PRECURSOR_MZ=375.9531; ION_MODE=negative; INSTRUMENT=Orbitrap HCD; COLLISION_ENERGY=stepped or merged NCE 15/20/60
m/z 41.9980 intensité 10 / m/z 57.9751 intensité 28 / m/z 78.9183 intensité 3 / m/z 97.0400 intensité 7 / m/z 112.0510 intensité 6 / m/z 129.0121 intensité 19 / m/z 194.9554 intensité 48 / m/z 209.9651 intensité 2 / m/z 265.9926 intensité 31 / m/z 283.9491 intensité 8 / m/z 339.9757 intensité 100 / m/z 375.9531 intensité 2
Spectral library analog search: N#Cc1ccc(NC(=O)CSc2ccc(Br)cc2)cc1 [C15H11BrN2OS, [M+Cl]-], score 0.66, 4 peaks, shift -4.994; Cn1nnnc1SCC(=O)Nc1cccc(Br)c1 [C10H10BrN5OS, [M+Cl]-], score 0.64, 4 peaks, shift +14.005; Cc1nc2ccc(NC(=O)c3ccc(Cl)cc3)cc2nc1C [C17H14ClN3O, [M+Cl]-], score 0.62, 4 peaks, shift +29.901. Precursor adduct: [M+Cl]-. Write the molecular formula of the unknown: C12H12BrN3O2S. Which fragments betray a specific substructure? 78.9183 = bromide; 41.9980 = cyanate. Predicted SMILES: CCc1nnc(SCC(=O)Nc2cccc(Br)c2)o1.
